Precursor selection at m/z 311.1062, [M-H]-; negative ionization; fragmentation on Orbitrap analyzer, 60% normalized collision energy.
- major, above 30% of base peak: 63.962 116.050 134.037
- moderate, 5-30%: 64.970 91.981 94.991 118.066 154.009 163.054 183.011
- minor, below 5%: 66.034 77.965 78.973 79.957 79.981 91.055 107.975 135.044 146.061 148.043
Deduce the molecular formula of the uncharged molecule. C14H20N2O4S. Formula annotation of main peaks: 134.037 C8H6O2-, 116.050 C8H6N-, 63.962 O2S-. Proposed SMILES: O=C(O)c1cccc(CCNS(=O)(=O)N2CCCCC2)c1.
